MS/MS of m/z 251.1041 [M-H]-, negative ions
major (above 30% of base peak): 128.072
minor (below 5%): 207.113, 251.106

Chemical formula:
C12H16N2O4
Key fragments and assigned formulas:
128.072 C6H10NO2-
Predicted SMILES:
Cc1cc(CC(=O)N2CCCC(C(=O)O)C2)no1
MS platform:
Bruker timsTOF Pro 2
Energy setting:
stepped 20/40/60 eV
Collision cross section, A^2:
168.2
